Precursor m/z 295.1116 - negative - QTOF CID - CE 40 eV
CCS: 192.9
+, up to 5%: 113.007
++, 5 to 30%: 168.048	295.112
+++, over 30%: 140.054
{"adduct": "[M-H]-", "neutral_mass": "296.1195", "candidate_formulas": "C13H22ClFO4 (-0.6 ppm), C15H13FN6 (+1.0 ppm), C14H20N2O3S (-2.0 ppm); 33 CHNOPSFCl formulas within 10 ppm", "formula": "C14H20N2O3S", "precursor_ion": "C14H19N2O3S-", "fragments": "168.048 C8H10NOS-, 140.054 C7H10NS-", "groups": "carboxylic acid, amide, piperidine, thiazole", "smiles": "CC(C)(C)c1ncc(C(=O)N2CCC(C(=O)O)CC2)s1"}
